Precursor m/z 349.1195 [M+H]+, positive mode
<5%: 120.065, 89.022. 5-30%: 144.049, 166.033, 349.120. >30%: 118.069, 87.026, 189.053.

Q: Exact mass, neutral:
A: 348.1119
Q: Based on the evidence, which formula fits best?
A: C15H19F3N2O2S
Q: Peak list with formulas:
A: 189.053 C9H8F3O+; 118.069 C5H12NS+; 87.026 C4H7S+
Q: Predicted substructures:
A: methoxy, urea, thioether, benzene ring, trifluoromethyl
Q: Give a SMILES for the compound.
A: FC(F)(F)C(NC(=O)N(C)C1CCSC1)c1ccc(OC)cc1
Q: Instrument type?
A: Bruker timsTOF Pro 2
Q: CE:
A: 20 eV
Q: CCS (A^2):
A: 177.4
